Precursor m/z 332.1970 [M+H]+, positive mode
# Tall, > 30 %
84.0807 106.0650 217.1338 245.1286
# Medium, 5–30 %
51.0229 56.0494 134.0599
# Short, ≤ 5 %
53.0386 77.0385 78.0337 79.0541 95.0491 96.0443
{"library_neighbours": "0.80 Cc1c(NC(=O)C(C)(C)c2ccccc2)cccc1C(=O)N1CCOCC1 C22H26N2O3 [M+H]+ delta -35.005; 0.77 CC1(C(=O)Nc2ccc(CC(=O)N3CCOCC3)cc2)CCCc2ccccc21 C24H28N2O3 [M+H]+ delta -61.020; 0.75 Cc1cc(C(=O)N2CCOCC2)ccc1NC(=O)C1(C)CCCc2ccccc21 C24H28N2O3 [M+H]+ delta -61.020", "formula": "C18H25N3O3", "fragments": "245.1286 C14H17N2O2+, 217.1338 C13H17N2O+, 106.0650 C7H8N+, 84.0807 C5H10N+, 51.0229 C4H3+", "diagnostic_ions": "84.0807 = tetrahydropyridinium (piperidine type)", "smiles": "CC(C(=O)N1CCCCC1C(=O)N1CCOCC1)c1cccnc1", "instrument": "Orbitrap ID-X, MSn scans merged into one pseudo-MS2", "collision_energy": "stepped or merged NCE 15/20/30/40/60"}
